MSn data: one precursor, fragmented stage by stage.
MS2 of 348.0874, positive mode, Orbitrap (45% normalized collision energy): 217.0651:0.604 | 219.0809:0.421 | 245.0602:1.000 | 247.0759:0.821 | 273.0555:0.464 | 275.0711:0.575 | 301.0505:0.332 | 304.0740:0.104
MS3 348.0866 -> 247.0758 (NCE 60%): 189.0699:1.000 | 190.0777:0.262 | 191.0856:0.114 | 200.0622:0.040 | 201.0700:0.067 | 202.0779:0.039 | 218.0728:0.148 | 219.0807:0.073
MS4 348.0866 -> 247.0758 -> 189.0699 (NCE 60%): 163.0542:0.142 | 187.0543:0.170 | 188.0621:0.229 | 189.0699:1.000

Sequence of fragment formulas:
C20H14NO5+ -(C3H3NO3)-> C17H11O2+ -(C2H2O2)-> C15H9+
Q: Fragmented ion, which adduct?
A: [M+H]+
Q: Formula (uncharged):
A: C20H13NO5
Q: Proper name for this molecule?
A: Helioxanthin derivative 5-4-2
Q: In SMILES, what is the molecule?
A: O=C1NCc2c1cc1ccc3c(c1c2-c1ccc2c(c1)OCO2)OCO3
